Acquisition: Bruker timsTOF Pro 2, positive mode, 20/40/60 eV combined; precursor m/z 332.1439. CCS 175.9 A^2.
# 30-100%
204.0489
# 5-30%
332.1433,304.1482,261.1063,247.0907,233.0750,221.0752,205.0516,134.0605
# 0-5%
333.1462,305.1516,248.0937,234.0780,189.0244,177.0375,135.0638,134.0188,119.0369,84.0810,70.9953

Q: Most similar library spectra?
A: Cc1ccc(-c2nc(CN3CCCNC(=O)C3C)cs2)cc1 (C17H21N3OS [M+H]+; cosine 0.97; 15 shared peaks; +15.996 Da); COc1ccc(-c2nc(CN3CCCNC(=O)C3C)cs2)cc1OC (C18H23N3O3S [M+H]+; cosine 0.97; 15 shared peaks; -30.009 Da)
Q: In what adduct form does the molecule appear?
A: [M+H]+
Q: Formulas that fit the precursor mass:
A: C14H20ClF2N5 (-2.7 ppm), C17H21N3O2S (+3.6 ppm), C22H21NS (-8.6 ppm), C9H20ClF2N7O2 (+9.4 ppm), C12H26ClNO7 (-9.5 ppm); 52 CHNOPSFCl formulas within 10 ppm
Q: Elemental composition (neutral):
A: C17H21N3O2S
Q: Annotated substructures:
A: lactam; methoxy; tertiary amine; benzene ring; thiazole
Q: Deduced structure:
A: c1(-c2nc(CN3CCCNC(=O)C3C)cs2)ccc(OC)cc1
